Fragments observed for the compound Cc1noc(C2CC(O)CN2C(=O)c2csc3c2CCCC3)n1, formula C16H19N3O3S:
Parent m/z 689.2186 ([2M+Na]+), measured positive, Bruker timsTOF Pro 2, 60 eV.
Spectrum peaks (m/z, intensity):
95.0120	6	C5H3O2+
130.0646	5
130.0675	23
165.0303	8
165.0354	9
165.0455	5
178.0874	43
195.1150	28
356.1037	100	C16H19N3NaO3S+
CCS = 253.2
